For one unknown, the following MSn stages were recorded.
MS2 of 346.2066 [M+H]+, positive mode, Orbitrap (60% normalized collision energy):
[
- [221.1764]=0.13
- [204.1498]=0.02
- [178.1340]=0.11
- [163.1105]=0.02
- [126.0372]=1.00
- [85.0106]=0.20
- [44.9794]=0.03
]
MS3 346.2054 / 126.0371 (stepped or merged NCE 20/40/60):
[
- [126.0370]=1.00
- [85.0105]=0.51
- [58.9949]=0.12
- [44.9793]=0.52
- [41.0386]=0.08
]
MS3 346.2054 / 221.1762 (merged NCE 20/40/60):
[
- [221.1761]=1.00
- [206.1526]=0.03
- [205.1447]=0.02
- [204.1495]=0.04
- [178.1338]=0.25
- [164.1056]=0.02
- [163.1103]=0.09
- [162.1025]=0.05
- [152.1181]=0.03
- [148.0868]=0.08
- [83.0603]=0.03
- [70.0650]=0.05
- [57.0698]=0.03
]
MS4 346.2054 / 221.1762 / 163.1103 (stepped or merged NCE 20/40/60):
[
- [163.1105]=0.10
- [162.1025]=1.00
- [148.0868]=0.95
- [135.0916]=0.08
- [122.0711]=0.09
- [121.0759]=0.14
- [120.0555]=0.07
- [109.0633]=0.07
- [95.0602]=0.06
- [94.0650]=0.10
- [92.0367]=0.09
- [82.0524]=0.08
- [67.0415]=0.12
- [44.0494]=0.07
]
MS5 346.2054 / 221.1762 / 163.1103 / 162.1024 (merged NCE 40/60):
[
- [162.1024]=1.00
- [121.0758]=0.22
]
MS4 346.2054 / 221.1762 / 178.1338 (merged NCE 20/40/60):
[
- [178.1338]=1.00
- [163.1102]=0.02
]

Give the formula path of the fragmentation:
C18H28N5S+, minus C12H20N4 gives C6H8NS+
C18H28N5S+, minus C6H7NS gives C12H21N4+, minus C3H8N gives C9H13N3+, minus H gives C9H12N3+
C18H28N5S+, minus C6H7NS gives C12H21N4+, minus C2H5N gives C10H16N3+
- Which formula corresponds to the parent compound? C18H27N5S
- Top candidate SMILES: C1CN(Cc2sc(C)nc2C)CCN1c1ccc(C(C)(C)C)nn1
